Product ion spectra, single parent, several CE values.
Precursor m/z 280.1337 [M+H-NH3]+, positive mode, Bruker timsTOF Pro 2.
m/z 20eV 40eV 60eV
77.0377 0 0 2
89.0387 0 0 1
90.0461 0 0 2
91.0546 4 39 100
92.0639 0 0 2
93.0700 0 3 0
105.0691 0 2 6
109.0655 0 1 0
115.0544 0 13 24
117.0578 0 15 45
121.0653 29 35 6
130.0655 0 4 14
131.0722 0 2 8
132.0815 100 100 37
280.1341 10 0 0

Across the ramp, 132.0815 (C9H10N+) is the base peak at the low end and 91.0546 (C7H7+) at the high end.
{"formula": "C18H20N2O2", "smiles": "c12ccccc1CC(NC(=O)Cc1ccccc1OC)C2N"}
